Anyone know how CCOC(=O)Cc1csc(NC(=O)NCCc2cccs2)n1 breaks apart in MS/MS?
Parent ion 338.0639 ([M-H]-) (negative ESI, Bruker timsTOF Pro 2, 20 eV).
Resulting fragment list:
BIG PEAKS (30-100%): 185.0392
MID-SIZE PEAKS (5-30%): 338.0647	138.9977	158.0285
CCS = 185.7
